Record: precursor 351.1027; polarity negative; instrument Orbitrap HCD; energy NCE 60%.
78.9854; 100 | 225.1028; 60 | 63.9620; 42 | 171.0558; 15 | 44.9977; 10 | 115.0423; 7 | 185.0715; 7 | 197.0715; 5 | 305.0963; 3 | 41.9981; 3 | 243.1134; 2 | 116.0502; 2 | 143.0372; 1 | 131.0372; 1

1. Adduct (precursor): [M+HCOO]-
2. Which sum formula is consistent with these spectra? C15H18N2O3S
3. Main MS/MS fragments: 225.1028 C14H13N2O-, 78.9854 CH3O2S-, 63.9620 O2S-
4. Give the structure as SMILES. CS(=O)(=O)C1CCCN(C(=O)c2ccc3cc[nH]c3c2)C1
